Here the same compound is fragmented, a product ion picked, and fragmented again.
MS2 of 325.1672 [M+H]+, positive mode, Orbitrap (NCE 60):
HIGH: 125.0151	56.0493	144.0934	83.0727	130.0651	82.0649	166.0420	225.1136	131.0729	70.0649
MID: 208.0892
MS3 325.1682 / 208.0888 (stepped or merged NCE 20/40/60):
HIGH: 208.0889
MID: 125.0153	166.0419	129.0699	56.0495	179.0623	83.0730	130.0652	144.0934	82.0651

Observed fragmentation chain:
C17H26ClN2O2+, minus C5H11NO2 gives C12H15ClN+
{"formula": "C17H25ClN2O2", "smiles": "CC(C)CNC(=O)N1CCC(C(O)c2ccc(Cl)cc2)CC1"}
